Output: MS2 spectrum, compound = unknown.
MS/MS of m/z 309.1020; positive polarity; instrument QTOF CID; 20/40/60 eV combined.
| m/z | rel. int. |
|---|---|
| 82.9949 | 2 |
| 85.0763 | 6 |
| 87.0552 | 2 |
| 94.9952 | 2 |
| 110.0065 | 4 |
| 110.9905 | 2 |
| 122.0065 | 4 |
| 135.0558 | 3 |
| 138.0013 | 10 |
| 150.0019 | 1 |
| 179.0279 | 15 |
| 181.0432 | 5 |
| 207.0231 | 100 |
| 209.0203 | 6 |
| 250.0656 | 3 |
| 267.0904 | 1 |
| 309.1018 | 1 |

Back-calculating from [M+H]+, 309.1020 - 1.0073 yields a neutral mass of 308.0947 Da.
Filtering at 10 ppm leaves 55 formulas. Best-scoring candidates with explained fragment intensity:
C13H16N4O3S +1.3 ppm, 93%
C11H18FN2O5P +3.2 ppm, 80%
C8H17ClN8OS +4.1 ppm, 85%
Best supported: C13H16N4O3S, mass error +1.3 ppm, RDBE 8.
What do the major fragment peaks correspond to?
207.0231 C9H7N2O2S+, loss of C4H10N2O
181.0432 C8H9N2OS+, loss of C5H8N2O2
179.0279 C8H7N2OS+, loss of C5H10N2O2
85.0763 C4H9N2+, loss of C9H8N2O3S
Parts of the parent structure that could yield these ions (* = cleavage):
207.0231 *C(=O)c1sc2ncn(C)c(=O)c2c1C
181.0432 *c1sc2ncn(C)c(=O)c2c1C
179.0279 *c1sc2ncn(C)c(=O)c2c1C
The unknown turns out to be N-[2-({3,5-dimethyl-4-oxo-3H,4H-thieno[2,3-d]pyrimidin-6-yl}formamido)ethyl]acetamide; its formula is C13H16N4O3S and its SMILES is CC(=O)NCCNC(=O)c1sc2ncn(C)c(=O)c2c1C.
